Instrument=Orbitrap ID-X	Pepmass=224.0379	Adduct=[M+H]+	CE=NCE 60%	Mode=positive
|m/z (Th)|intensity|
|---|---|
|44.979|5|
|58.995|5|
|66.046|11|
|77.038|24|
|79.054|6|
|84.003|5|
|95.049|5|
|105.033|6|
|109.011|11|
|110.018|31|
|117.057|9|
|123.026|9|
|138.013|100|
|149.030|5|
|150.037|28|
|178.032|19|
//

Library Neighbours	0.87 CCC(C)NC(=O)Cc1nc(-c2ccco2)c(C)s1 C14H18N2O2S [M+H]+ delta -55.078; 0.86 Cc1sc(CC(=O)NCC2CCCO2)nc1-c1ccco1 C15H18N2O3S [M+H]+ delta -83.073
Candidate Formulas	C8H3F2N5O (+0.3 ppm), C10H9NO3S (+1.4 ppm), C10H7ClFN3 (-2.8 ppm), C7H10FNO4S (-3.7 ppm), C5H4F3N5O2 (-4.9 ppm); 6 CHNOPSFCl formulas within 5 ppm
Formula	C10H9NO3S
Precursor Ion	C10H10NO3S+
Fragments	178.032 C9H8NOS+, 150.037 C8H8NS+, 149.030 C8H7NS+
Smiles	Cc1sc(CC(=O)O)nc1-c1ccco1
